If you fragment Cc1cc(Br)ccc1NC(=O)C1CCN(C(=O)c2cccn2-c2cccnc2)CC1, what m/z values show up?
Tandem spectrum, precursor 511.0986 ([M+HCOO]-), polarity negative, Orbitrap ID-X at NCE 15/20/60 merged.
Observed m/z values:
'41.9979': 6, '66.0341': 100, '67.0182': 3, '78.9180': 98, '93.0449': 27, '94.0289': 4, '108.0445': 2, '143.0602': 51, '159.0914': 7, '161.1068': 4, '183.9751': 54, '186.0656': 47, '187.0861': 17, '278.0166': 3, '295.0433': 3, '465.0912': 84
